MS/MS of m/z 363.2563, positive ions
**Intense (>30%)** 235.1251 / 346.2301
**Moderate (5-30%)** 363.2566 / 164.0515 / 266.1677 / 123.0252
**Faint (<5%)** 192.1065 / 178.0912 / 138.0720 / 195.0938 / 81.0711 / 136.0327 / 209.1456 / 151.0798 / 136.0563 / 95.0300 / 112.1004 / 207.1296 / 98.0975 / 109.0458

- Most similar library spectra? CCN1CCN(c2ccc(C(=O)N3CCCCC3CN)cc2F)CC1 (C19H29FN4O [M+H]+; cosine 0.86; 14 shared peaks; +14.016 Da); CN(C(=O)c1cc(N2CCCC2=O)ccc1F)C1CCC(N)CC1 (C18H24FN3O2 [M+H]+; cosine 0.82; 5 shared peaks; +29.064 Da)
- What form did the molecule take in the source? [M+H]+
- Formula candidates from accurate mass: C19H38O4S (-0.2 ppm), C20H31FN4O (+2.3 ppm), C19H36ClFN2O (-2.7 ppm), C10H29F3N10O (+3.4 ppm), C19H35FO5 (+6.0 ppm); 20 CHNOPSFCl formulas within 10 ppm
- Best-fit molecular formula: C20H31FN4O
- Fragmentation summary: 346.2301 C20H29FN3O+, 266.1677 C14H21FN3O+, 235.1251 C13H16FN2O+, 164.0515 C9H7FNO+, 123.0252 C7H4FO+
- Which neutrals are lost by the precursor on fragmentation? H3N (ammonia) to 346.2301
- Count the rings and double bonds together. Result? 7
- What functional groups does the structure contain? amide, primary amine, tertiary amine, aniline nitrogen, benzene ring, piperazine, aryl fluoride
- Putative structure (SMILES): CCN1CCN(c2ccc(C(=O)N(C)C3CCC(N)CC3)cc2F)CC1
- Identify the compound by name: N-(4-aminocyclohexyl)-4-(4-ethylpiperazin-1-yl)-3-fluoro-N-methylbenzamide
- Which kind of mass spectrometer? Bruker timsTOF Pro 2
- Energy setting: 20/40/60 eV combined
- Collision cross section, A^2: 203.8
